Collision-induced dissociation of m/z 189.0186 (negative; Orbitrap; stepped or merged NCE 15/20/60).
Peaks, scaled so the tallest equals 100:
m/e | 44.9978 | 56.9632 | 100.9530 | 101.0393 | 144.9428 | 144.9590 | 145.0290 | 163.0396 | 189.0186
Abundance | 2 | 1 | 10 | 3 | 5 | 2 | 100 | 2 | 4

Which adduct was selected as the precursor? [M-H]-. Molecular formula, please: C10H6O4. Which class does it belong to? Benzopyrans / 1-benzopyrans. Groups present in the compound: carboxylic acid; benzene ring. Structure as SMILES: O=C(O)c1cc(=O)c2ccccc2o1. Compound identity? chromocarb.
